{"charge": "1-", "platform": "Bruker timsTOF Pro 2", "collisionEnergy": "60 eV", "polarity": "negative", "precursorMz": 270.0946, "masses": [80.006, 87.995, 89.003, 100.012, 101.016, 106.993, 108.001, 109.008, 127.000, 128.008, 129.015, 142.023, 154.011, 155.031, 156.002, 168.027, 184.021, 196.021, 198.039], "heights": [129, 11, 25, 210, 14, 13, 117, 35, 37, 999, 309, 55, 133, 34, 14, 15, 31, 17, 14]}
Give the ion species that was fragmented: [M-H]-. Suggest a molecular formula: C13H15F2NO3. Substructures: amide, phenol, benzene ring, aryl fluoride. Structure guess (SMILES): CC1CCOCCN1C(=O)c1cc(F)c(O)c(F)c1. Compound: 2,6-difluoro-4-(5-methyl-1,4-oxazepane-4-carbonyl)phenol.
